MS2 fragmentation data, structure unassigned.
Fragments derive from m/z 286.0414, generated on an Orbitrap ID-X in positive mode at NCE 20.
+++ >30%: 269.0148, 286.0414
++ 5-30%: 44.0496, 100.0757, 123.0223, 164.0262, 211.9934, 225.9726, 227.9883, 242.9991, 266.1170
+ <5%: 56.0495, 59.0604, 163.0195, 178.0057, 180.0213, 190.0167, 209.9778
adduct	[M+H]+
formula	C11H12ClN3O2S
smiles	c1(Cl)ccc(S(=O)(=O)NCCN)c2cnccc12
